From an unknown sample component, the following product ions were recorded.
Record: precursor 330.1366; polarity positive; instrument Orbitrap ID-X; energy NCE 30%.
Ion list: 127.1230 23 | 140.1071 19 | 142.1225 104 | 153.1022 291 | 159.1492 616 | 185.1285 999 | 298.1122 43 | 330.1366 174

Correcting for [M+H]+, the parent compound comes out at 330.1366 - 1.0073 = 329.1293 Da.
Elemental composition C15H21ClFN3O2 (-4.0 ppm, RDBE 6), picked from 18 formulas within 5 ppm.
Here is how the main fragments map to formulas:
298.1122 C14H18ClFN3O+, loss of methanol (CH4O)
185.1285 C9H17N2O2+, loss of C6H5ClFN
159.1492 C8H19N2O+, loss of C7H3ClFNO
153.1022 C8H13N2O+, loss of C7H9ClFNO
142.1225 C8H16NO+, loss of C7H6ClFN2O
Proposed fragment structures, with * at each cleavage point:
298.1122 *CCN1CCC(CNC(=O)Nc2ccc(F)c(Cl)c2)C1
185.1285 *C(=O)NCC1CCN(CCOC)C1
159.1492 *NCC1CCN(CCOC)C1
153.1022 *CCN1CCC(CNC(*)=O)C1
Confirmed: N(CC1CCN(CCOC)C1)C(=O)Nc1ccc(F)c(Cl)c1 (C15H21ClFN3O2).
